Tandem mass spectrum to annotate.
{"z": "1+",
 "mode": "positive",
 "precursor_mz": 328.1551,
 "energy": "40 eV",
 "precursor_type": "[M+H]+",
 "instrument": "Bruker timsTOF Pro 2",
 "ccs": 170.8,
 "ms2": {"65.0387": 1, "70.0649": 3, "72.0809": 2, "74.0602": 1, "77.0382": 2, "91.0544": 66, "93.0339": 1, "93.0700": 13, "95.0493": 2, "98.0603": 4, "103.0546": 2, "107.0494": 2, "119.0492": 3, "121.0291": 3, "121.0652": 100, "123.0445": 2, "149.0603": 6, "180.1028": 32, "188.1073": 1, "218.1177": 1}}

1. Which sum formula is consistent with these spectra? C19H21NO4
2. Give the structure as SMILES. COc1ccccc1CC(=O)N(C)CC1COc2ccccc2O1
